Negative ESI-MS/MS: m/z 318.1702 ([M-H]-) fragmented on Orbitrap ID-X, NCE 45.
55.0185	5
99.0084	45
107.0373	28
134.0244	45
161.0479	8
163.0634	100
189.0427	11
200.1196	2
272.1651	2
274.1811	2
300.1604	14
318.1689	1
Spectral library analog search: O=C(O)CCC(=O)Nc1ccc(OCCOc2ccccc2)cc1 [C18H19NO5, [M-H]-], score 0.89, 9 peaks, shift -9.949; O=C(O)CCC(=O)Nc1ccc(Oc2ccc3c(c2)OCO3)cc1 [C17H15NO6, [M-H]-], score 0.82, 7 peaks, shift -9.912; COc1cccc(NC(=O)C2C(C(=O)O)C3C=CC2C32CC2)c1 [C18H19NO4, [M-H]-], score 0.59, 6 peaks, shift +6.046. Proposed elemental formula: C18H25NO4. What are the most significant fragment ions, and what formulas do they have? 300.1604 C18H22NO3-, 163.0634 C9H9NO2-, 134.0244 C7H4NO2-, 107.0373 C6H5NO-, 99.0084 C4H3O3-. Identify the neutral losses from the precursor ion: H2O (water) to 300.1604. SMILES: O=C(O)CCC(=O)Nc1ccc(OCCC2CCCCC2)cc1. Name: 4-[4-(2-cyclohexylethoxy)anilino]-4-oxobutanoic acid.
